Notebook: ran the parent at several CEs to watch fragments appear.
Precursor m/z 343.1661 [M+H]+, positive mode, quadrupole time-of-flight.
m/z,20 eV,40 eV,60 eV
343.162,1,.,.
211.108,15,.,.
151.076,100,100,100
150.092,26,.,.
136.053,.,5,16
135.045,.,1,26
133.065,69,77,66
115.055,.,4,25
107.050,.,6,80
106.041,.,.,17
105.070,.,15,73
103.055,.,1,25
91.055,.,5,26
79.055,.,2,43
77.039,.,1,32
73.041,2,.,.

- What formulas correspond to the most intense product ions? 211.108 C10H15N2O3+, 151.076 C9H11O2+, 150.092 C9H12NO+, 136.053 C8H8O2+, 135.045 C8H7O2+, 133.065 C9H9O+, 115.055 C9H7+, 107.050 C7H7O+
- What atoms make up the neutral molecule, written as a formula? C19H22N2O4
- What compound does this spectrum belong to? 1-[(3,4-dimethoxyphenyl)methyl]-3-[(1R,2S)-2-hydroxy-2,3-dihydro-1H-inden-1-yl]urea
- Identify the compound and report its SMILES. COc1ccc(CNC(=O)NC2c3ccccc3CC2O)cc1OC
